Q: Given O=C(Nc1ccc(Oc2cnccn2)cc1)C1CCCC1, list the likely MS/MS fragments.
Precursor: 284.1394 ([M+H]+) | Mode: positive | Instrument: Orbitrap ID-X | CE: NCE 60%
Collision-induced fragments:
tall:
93.057 [C6H7N+] 69.069 [C5H9+]
medium:
92.049 [C6H6N+]
short:
188.082 [C10H10N3O+] 160.086 [C9H10N3+] 124.086 65.038 [C5H5+] 41.038 [C3H5+]
